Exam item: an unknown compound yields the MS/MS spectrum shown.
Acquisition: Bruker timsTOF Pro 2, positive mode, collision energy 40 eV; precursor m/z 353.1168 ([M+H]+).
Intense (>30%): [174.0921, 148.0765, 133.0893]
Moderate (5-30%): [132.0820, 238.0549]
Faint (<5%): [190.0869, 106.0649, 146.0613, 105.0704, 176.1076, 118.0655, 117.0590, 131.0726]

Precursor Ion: C16H21N2O5S+
Formula: C16H20N2O5S
Rdbe: 8
Smiles: CC(=O)N1CCCc2cc(S(=O)(=O)NC3CC(C(=O)O)C3)ccc21
Name: (1r,3r)-3-(1-acetyl-1,2,3,4-tetrahydroquinoline-6-sulfonamido)cyclobutane-1-carboxylic acid
